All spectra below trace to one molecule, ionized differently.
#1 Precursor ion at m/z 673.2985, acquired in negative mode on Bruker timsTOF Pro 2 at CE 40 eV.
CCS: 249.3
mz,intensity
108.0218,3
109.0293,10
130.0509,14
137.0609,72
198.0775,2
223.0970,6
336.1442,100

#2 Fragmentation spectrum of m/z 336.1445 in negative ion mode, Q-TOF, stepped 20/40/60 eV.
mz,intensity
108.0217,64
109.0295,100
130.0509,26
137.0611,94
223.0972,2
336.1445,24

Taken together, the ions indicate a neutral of 337.1529 from 673.2985 as [2M-H]-, 337.1518 from 336.1445 as [M-H]-.
Elemental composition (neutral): C17H23NO6. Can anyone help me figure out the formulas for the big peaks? from the [M-H]- precursor, 137.0611 C8H9O2-, 130.0509 C5H8NO3-, 109.0295 C6H5O2-, 108.0217 C6H4O2-. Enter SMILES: CCOc1ccccc1OCCCC(=O)N1CCOCC1C(=O)O.
